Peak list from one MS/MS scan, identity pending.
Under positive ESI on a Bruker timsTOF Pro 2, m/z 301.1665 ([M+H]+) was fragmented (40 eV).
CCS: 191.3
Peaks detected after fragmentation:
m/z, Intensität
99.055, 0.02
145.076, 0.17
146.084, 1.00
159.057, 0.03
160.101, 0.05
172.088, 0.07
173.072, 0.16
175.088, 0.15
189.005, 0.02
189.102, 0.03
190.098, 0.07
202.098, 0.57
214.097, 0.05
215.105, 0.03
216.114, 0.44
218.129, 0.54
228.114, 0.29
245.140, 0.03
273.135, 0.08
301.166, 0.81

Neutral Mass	300.1586
Precursor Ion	C16H21N4O2+
Fragments	228.114 C13H14N3O+, 218.129 C12H16N3O+, 216.114 C12H14N3O+, 202.098 C11H12N3O+, 175.088 C10H11N2O+, 173.072 C10H9N2O+, 146.084 C9H10N2+, 145.076 C9H9N2+
Formula	C16H20N4O2
Rdbe	9
Groups	amide, lactam, benzene ring, imidazole
Smiles	CCN(C(=O)c1ccc2nc(C)n(C)c2c1)C1CCNC1=O
